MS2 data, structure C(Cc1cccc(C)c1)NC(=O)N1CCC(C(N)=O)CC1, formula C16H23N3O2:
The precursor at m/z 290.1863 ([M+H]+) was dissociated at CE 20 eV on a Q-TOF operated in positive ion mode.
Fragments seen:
[290.187:37 155.082:70 138.056:2 129.103:42 127.087:21 112.077:100 110.061:4 84.082:5]
